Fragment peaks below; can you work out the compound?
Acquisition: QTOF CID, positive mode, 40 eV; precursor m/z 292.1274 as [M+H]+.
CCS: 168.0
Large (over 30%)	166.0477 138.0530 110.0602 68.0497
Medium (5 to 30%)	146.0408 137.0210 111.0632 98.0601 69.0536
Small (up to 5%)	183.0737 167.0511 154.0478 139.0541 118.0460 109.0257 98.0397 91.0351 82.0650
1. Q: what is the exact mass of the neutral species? 291.1195
2. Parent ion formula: C12H17F3N3O2+
3. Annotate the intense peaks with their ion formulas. 166.0477 C6H7F3NO+; 110.0602 C6H8NO+; 68.0497 C4H6N+
4. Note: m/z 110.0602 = C6H8NO+
5. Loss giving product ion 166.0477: C6H10N2O
6. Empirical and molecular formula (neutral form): C12H16F3N3O2
7. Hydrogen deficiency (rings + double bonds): 5
8. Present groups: amide, secondary amine, pyrrolidine, trifluoromethyl
9. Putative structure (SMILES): C(=O)(NCc1c(C)noc1C)C1CNCC1C(F)(F)F
